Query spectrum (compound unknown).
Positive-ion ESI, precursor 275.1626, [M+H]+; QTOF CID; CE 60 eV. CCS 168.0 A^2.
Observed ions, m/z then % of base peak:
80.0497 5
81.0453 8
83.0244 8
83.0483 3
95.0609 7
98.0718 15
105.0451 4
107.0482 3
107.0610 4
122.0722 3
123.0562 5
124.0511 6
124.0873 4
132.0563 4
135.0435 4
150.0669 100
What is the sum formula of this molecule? C13H18N6O. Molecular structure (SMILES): Cn1ccc(NC(=O)Nc2cc(C3CCC3)nn2C)n1.
